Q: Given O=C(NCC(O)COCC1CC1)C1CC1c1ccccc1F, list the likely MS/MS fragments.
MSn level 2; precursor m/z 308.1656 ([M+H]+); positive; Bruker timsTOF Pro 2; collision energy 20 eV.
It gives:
308.1662 / 0.24 (C17H23FNO3+)
290.1551 / 0.11 (C17H21FNO2+)
254.1196 / 0.79 (C13H17FNO3+)
237.1035 / 0.22
236.1091 / 1.00 (C13H15FNO2+)
180.0835 / 0.03 (C10H11FNO+)
163.0564 / 0.78 (C10H8FO+)
146.1186 / 0.09 (C7H16NO2+)
145.0456 / 0.02 (C10H6F+)
135.0613 / 0.05 (C9H8F+)
92.0710 / 0.09 (C3H10NO2+)
74.0607 / 0.02 (C3H8NO+)
